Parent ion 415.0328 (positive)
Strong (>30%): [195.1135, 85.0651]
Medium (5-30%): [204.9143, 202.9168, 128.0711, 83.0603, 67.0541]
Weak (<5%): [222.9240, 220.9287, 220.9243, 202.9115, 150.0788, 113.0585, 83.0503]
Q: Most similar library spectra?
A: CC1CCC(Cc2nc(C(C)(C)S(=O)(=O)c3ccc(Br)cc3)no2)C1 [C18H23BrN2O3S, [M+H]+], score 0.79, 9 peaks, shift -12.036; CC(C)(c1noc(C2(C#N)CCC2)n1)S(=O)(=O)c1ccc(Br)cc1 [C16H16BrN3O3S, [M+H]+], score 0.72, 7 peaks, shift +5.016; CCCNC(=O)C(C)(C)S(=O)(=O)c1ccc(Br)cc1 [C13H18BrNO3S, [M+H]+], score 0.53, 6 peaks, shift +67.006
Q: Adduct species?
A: [M+H]+
Q: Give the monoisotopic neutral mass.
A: 414.0249
Q: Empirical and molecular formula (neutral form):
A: C16H19BrN2O4S
Q: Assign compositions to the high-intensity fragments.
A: 202.9168 C6H4BrOS+, 195.1135 C10H15N2O2+, 85.0651 C5H9O+, 83.0603 C4H7N2+, 67.0541 C5H7+
Q: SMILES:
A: CC(C)(c1noc(C2CCOCC2)n1)S(=O)(=O)c1ccc(Br)cc1
Q: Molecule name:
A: 3-[2-(4-bromobenzenesulfonyl)propan-2-yl]-5-(oxan-4-yl)-1,2,4-oxadiazole
Q: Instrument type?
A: Bruker timsTOF Pro 2
Q: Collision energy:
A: 40 eV
Q: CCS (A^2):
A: 185.2
